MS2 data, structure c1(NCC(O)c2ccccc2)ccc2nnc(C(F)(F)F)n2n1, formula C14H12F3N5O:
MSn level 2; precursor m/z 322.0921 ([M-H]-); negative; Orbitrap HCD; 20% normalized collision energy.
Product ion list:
m/e,Int.,ion
322.0906,100,C14H11F3N5O-
187.0225,57,
216.0490,10,
189.0382,8,
202.0334,4,
162.0275,3,
